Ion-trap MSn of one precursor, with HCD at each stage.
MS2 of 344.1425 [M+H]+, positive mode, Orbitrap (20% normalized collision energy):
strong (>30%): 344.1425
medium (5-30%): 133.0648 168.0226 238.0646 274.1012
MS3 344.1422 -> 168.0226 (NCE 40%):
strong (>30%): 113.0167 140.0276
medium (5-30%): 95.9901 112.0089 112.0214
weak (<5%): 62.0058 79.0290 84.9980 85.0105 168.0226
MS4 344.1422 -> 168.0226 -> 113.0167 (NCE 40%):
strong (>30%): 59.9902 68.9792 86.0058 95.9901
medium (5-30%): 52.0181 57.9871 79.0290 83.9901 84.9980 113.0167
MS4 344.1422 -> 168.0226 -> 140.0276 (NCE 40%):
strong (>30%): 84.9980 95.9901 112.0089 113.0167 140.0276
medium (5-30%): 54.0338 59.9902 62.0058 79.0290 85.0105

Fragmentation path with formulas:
C18H22N3O2S+ -(C12H16O)-> C6H6N3OS+ -(C2HNO)-> C4H5N2S+
C18H22N3O2S+ -(C12H16O)-> C6H6N3OS+ -(CO)-> C5H6N3S+
Deduce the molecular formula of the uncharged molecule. C18H21N3O2S. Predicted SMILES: C(Sc1ccc(NC(=O)C(C)C)nn1)C(=O)c1ccc(C)cc1C.
